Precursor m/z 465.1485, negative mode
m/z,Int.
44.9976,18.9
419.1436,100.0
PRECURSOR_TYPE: [M+HCOO]-
MolecularFormula: C24H24N2O3S
Fragmentation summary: 419.1436 C24H23N2O3S-
What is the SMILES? COc1ccc(CCC(=O)Nc2ccc3c(c2)CN(C(=O)c2cccs2)CC3)cc1
Instrument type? Orbitrap ID-X
Collision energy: NCE 15%
